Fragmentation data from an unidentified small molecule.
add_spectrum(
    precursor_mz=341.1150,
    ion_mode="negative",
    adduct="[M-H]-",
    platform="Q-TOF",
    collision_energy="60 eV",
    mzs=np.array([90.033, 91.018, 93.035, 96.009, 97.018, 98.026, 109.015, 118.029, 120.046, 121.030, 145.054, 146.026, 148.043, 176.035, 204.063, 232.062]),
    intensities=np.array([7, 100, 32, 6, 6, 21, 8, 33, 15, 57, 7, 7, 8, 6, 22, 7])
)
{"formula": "C18H18N2O5", "smiles": "C1(=O)CC(C(=O)NCc2ccc3c(c2)OCO3)CN1Cc1ccco1"}
